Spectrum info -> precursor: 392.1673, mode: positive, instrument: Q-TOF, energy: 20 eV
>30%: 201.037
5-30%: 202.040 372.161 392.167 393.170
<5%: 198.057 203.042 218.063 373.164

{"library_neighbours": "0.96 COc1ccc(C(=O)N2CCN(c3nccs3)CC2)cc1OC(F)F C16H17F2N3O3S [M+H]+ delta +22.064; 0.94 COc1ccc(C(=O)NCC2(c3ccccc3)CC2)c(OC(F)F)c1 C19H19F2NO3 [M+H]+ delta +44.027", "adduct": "[M+H]+", "formula": "C21H23F2NO4", "fragments": "372.161 C21H23FNO4+; 201.037 C9H7F2O3+", "smiles": "COc1ccc(C(=O)NCC2(c3ccccc3)CCOCC2)c(OC(F)F)c1"}
